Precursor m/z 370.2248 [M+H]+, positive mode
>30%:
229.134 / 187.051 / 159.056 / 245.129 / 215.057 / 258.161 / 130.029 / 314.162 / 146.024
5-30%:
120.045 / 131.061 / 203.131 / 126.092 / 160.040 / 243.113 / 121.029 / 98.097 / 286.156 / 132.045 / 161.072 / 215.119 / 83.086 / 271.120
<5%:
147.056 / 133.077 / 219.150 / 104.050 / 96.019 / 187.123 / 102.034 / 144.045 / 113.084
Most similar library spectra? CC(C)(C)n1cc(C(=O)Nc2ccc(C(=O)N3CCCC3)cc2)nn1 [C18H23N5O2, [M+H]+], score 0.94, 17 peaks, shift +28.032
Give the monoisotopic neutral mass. 369.2165
Which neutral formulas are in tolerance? C20H27N5O2 (+2.8 ppm), C14H29F2N5O4 (-3.4 ppm), C12H32ClN9S (-4.0 ppm), C15H28ClN9 (+5.2 ppm), C25H27N3 (-8.1 ppm); 33 CHNOPSFCl formulas within 10 ppm
Neutral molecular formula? C20H27N5O2
Label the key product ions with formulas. 314.162 C16H20N5O2+, 245.129 C14H17N2O2+, 229.134 C14H17N2O+, 215.057 C10H7N4O2+, 187.051 C10H7N2O2+, 159.056 C9H7N2O+, 146.024 C8H4NO2+, 130.029 C8H4NO+
Structure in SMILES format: n1nn(C(C)(C)C)cc1C(=O)Nc1ccc(C(=O)N2CCCCC2C)cc1
Which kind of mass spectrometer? Bruker timsTOF Pro 2
Collision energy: 40 eV
Collision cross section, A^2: 204.0
